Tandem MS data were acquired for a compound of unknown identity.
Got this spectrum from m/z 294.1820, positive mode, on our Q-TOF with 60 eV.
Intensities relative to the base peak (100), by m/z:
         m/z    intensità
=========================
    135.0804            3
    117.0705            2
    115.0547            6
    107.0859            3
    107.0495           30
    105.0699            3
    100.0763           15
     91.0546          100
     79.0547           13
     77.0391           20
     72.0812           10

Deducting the [M+H]+ adduct from the precursor gives 294.1820 - 1.0073 = 293.1747 Da.
Accurate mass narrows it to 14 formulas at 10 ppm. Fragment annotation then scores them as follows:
C15H23N3O3 +2.7 ppm, 100%
C13H20FN7 -5.8 ppm, 76%
C8H20FN9O2 +7.9 ppm, 25%
C15H23N3O3 was retained as the molecular formula: +2.7 ppm, RDBE 6, best fragment agreement.
Main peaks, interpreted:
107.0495 C7H7O+, loss of C8H17N3O2
100.0763 C5H10NO+, loss of C10H14N2O2
91.0546 C7H7+, loss of C8H17N3O3; benzyl/tropylium
79.0547 C6H7+, loss of C9H17N3O3
77.0391 C6H5+, loss of C9H19N3O3; phenyl
Candidate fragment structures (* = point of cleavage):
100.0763 *CC(C)(C)C(N)=O
91.0546 *Cc1ccccc1*
79.0547 *c1ccccc1*
77.0391 *c1ccccc1*
It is 3-({[(2-ethoxyphenyl)methyl]carbamoyl}amino)-2,2-dimethylpropanamide, C15H23N3O3; SMILES string CCOc1ccccc1CNC(=O)NCC(C)(C)C(N)=O.
